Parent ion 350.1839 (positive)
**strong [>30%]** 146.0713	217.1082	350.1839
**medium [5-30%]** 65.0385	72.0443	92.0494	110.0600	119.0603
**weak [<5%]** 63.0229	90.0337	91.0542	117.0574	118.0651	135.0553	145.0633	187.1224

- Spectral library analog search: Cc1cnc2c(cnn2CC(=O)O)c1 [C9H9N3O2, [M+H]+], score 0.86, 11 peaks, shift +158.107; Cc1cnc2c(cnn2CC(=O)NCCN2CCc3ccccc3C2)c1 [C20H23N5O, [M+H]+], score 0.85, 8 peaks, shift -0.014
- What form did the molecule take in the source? [M+Na]+
- What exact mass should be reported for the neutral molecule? 327.1947
- Formulas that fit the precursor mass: C19H25N3O2 (0.0 ppm), C10H27FN7O2P (-0.3 ppm), C11H27ClFN7O (-0.9 ppm), C16H29ClF3N (+1.9 ppm), C11H29N5O4S (+2.0 ppm); 13 CHNOPSFCl formulas within 5 ppm
- Which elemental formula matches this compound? C19H25N3O2
- Peak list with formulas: 146.0713 C8H8N3+; 110.0600 C6H8NO+; 92.0494 C6H6N+; 72.0443 C3H6NO+; 65.0385 C5H5+
- Which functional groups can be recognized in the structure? amide, methoxy, benzene ring, piperidine, pyrazole
- 2D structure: COCc1c(C(=O)N2CC(C)CC(C)C2)cnn1-c1ccccc1
- Which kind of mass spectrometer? Orbitrap ID-X, MSn scans merged into one pseudo-MS2
- CE: merged NCE 20/30/40/60
